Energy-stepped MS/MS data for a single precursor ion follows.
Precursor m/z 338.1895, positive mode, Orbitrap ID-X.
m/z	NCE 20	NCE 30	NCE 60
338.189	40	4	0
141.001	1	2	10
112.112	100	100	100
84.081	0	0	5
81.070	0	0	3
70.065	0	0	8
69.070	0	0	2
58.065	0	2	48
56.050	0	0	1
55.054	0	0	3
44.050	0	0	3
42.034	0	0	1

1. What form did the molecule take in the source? [M+H]+
2. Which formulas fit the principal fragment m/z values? 141.001 C6H5O2S+; 112.112 C7H14N+; 58.065 C3H8N+
3. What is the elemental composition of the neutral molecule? C17H27N3O2S
4. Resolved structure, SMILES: C1CCN(C)C(CN2CCN(C(=O)c3sccc3OC)CC2)C1
